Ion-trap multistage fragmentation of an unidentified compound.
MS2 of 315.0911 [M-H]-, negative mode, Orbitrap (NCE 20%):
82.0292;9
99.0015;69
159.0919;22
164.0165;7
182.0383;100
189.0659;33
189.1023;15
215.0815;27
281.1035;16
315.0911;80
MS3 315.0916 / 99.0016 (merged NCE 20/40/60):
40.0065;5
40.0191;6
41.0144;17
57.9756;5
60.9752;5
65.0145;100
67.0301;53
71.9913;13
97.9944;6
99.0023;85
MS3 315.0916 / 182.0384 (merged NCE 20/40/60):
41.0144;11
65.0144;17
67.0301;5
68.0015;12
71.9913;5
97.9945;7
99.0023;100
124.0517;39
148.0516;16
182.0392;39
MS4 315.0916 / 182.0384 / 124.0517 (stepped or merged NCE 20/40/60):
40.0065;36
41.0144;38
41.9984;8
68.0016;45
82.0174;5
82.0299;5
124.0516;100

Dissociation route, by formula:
C15H15N4O2S-, minus C12H12N2O2 gives C3H3N2S-
C15H15N4O2S-, minus C8H7NO gives C7H8N3OS-, minus C2H2S gives C5H6N3O-
FORMULA: C15H16N4O2S
SMILES: Cc1ccccc1NC(=O)N1CCN(c2nccs2)C(=O)C1
